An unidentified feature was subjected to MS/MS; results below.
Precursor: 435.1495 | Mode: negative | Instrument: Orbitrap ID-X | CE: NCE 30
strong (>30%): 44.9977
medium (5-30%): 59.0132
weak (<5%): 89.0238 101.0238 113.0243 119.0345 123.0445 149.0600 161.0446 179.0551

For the [M+HCOO]- case the neutral comes to 435.1495 - 44.9982 = 390.1513 Da.
Mass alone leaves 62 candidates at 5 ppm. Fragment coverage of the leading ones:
C14H18N10O4 +0.1 ppm, 100%
C21H26O5S +3.1 ppm, 100%
C17H26O10 -3.3 ppm, 100%
Candidate C17H26O10 preferred (-3.3 ppm, RDBE 5); candidates such as C14H18N10O4 achieve the same coverage only with more heteroatom kinds.
MS2 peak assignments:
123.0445 C7H7O2-, loss of C11H20O10
89.0238 C3H5O3-, loss of C15H22O9
59.0132 C2H3O2-, loss of C16H24O10; acetate or sugar cross-ring ion
44.9977 CHO2-, loss of C17H26O10
Matched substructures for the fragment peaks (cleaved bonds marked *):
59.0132 *OC(C)=O
npclassifier: Terpenoids; Monoterpenoids; Iridoids monoterpenoids
Final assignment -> reptoside, C17H26O10, CC(=O)OC1(C)CCC2(O)C=COC(OC3OC(CO)C(O)C(O)C3O)C21
Similar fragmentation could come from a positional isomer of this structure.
